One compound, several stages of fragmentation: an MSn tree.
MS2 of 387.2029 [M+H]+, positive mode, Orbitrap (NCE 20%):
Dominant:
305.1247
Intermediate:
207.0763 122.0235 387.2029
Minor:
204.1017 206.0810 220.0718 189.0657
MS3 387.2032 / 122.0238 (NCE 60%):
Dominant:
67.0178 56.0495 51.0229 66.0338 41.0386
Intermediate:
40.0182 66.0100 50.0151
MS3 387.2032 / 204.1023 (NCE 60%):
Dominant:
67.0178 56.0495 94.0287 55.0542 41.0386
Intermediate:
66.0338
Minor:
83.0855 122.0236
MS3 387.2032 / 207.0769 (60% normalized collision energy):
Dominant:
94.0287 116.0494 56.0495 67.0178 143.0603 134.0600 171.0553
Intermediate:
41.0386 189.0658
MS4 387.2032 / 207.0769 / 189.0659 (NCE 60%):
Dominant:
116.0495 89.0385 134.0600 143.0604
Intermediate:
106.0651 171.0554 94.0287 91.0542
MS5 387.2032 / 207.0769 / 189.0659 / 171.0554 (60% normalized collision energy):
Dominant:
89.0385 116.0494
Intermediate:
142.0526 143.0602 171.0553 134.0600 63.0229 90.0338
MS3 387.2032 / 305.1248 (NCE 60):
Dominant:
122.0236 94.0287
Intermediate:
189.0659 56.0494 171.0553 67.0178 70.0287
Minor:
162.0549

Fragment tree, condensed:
C20H27N4O4+, minus C14H23N3O2 gives C6H4NO2+
C20H27N4O4+, minus C8H13N3O2 gives C12H14NO2+
C20H27N4O4+, minus C10H16N2O gives C10H11N2O3+, minus H2O gives C10H9N2O2+, minus H2O gives C10H7N2O+
C20H27N4O4+, minus C6H10 gives C14H17N4O4+
- Identify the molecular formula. C20H26N4O4
- Tentative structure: CCc1nnc(C2CC(O)CN2C(=O)c2ccnc(OC3CCCCC3)c2)o1
- What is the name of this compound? (3R,5R)-1-[2-(cyclohexyloxy)pyridine-4-carbonyl]-5-(5-ethyl-1,3,4-oxadiazol-2-yl)pyrrolidin-3-ol
